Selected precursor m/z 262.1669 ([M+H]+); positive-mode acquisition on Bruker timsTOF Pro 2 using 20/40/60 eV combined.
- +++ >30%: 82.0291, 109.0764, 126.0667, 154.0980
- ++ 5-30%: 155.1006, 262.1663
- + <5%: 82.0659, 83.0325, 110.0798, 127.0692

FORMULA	C13H19N5O
GROUPS	aniline nitrogen, pyrazole, pyrimidine
NAME	6-ethoxy-N-methyl-N-[1-(1-methyl-1H-pyrazol-4-yl)ethyl]pyrimidin-4-amine
SMILES	CCOc1cc(N(C)C(C)c2cnn(C)c2)ncn1
